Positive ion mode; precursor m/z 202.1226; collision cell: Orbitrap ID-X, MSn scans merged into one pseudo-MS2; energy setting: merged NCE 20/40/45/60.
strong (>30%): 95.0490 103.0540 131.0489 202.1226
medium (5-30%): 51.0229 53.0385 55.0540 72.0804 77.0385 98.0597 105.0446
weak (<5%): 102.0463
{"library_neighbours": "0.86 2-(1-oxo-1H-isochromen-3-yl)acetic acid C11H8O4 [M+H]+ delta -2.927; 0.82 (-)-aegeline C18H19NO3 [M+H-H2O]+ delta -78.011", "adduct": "[M+H]+", "neutral_mass": "201.1154", "candidate_formulas": "C13H15NO (-0.2 ppm)", "formula": "C13H15NO", "fragments": "131.0489 C9H7O+; 103.0540 C8H7+; 95.0490 C6H7O+; 77.0385 C6H5+; 72.0804 C4H10N+; 55.0540 C4H7+; 53.0385 C4H5+; 51.0229 C4H3+", "neutral_losses": "C4H9N (pyrrolidine) to 131.0489", "np_class": "Alkaloids / Lysine alkaloids / Piperidine alkaloids", "groups": "amide; benzene ring; pyrrolidine", "smiles": "O=C(C=Cc1ccccc1)N1CCCC1", "name": "1-Cinnamoylpyrrolidine"}
